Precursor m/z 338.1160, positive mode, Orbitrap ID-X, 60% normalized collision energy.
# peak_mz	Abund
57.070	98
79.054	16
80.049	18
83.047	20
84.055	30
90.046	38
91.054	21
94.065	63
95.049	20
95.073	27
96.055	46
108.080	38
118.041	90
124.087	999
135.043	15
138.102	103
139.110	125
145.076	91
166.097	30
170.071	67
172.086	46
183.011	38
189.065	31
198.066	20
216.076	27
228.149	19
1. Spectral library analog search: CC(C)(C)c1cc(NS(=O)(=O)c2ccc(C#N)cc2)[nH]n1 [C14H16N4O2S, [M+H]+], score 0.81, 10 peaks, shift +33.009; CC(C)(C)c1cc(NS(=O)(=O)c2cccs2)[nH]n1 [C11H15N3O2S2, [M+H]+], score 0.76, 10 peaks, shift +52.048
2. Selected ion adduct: [M+H]+
3. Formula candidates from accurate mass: C13H21FNO6P (-1.0 ppm), C10H17ClF5N5 (-1.6 ppm), C15H19N3O4S (-2.7 ppm), C10H22F2NO7P (-4.4 ppm); 36 CHNOPSFCl formulas within 5 ppm
4. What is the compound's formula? C15H19N3O4S
5. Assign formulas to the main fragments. 139.110 C7H13N3+; 138.102 C7H12N3+; 124.087 C6H10N3+
6. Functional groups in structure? carboxylic acid; sulfonamide; benzene ring; pyrazole
7. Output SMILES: Cc1ccc(S(=O)(=O)Nc2cc(C(C)(C)C)[nH]n2)cc1C(=O)O
